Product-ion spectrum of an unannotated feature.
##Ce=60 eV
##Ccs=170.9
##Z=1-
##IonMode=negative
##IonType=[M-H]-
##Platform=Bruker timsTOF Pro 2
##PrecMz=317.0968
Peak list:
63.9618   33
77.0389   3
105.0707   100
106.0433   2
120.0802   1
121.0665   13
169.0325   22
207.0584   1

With [M-H]- as the ion type, we get M = 317.0968 + 1.0073 = 318.1041.
Formula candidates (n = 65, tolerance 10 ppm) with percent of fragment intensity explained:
C16H18N2O3S +0.8 ppm, 100%
C14H23O4PS -4.4 ppm, 100%
C15H23ClO3S -4.9 ppm, 100%
Coverage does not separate C16H18N2O3S from C14H23O4PS; the formula is C16H18N2O3S (+0.8 ppm, RDBE 9).
Major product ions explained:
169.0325 C8H9O2S-, loss of C8H8N2O
121.0665 C8H9O-, loss of C8H8N2O2S
105.0707 C8H9-, loss of C8H8N2O3S
63.9618 O2S-, loss of C16H17N2O
The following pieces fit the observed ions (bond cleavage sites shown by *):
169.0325 *S(=O)(=O)c1ccc(C)cc1C
121.0665 *C(=O)C(*)c1ccccc1
105.0707 *c1ccc(C)cc1C
Verdict: Cc1ccc(S(=O)(=O)NC(C(N)=O)c2ccccc2)c(C)c1 (formula C16H18N2O3S).
Isomers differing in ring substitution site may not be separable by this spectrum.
